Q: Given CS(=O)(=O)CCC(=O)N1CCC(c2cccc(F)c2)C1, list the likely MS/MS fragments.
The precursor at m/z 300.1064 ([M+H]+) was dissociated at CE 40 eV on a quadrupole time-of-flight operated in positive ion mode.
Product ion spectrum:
* [73.028, 76]
* [84.045, 40] = C4H6NO+
* [109.045, 181] = C7H6F+
* [123.062, 21] = C8H8F+
* [129.069, 27] = C10H9+
* [147.060, 77] = C10H8F+
* [149.076, 448] = C10H10F+
* [164.087, 180] = C10H11FN+
* [166.104, 1000] = C10H13FN+
* [220.114, 677] = C13H15FNO+
